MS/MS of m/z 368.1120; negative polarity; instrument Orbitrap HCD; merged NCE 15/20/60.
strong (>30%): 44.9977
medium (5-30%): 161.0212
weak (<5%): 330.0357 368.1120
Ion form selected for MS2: [M+HCOO]-. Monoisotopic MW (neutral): 323.1133. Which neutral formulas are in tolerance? C17H16F3NO2 (+1.5 ppm), C9H20F3N3O4S (+3.5 ppm), C9H15F2N7O4 (-4.8 ppm); 28 CHNOPSFCl formulas within 5 ppm. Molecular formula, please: C17H16F3NO2. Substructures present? amide, benzene ring, trifluoromethyl. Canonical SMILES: O=C(Cc1ccccc1)NCCOc1cccc(C(F)(F)F)c1.
